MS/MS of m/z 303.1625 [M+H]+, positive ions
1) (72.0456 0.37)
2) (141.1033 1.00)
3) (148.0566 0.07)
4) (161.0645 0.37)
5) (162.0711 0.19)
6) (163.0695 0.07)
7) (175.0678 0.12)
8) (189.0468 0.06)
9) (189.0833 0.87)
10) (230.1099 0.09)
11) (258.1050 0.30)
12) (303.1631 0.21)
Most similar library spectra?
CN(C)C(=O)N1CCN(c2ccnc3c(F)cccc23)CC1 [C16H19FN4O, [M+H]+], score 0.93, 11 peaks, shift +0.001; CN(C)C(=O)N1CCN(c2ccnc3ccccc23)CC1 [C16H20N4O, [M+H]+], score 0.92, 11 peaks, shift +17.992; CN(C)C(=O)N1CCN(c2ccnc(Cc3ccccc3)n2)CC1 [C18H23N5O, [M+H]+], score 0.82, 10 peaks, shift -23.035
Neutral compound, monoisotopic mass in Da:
302.1543
Predicted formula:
C16H19FN4O
In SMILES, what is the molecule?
CN(C)C(=O)N1CCN(c2ccnc3cc(F)ccc23)CC1
MS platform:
Bruker timsTOF Pro 2
Energy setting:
40 eV
Collision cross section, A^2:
169.4
